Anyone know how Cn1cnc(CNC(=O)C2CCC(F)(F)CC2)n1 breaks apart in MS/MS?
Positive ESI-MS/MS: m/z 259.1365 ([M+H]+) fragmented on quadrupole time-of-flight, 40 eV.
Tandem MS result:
+++, above 30% of base peak: 79.055 [C6H7+]	96.056 [C4H6N3+]	99.061 [C6H8F+]
++, 5-30%: 69.045	77.039	113.083 [C4H9N4+]	119.067 [C6H9F2+]
Ion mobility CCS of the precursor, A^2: 160.9
